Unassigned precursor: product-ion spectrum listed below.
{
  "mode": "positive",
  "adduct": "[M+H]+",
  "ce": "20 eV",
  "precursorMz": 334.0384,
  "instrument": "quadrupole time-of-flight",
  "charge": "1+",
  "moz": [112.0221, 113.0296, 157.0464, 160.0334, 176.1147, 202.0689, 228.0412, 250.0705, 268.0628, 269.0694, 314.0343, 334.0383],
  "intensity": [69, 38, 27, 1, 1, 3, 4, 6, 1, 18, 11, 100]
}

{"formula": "C13H13F2NO3S2", "name": "4-({[3-(difluoromethoxy)phenyl]methanesulfonyl}methyl)-2-methyl-1,3-thiazole", "smiles": "C(c1csc(C)n1)S(=O)(=O)Cc1cccc(OC(F)F)c1"}
